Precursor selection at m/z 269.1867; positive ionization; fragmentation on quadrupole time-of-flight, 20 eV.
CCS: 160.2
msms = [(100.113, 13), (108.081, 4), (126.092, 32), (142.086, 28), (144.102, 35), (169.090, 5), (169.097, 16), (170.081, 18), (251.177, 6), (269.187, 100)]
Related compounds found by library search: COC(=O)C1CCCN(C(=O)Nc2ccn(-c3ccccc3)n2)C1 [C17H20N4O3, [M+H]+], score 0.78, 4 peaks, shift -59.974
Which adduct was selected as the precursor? [M+H-CH3OH]+
Suggest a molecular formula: C15H28N2O4
Precursor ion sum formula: C14H25N2O3+
What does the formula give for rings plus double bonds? 3
2D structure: C(=O)(NCC(CC)(CC)OC)N1CCC(C)C(C(=O)O)C1
Identify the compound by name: 1-[(2-ethyl-2-methoxybutyl)carbamoyl]-4-methylpiperidine-3-carboxylic acid
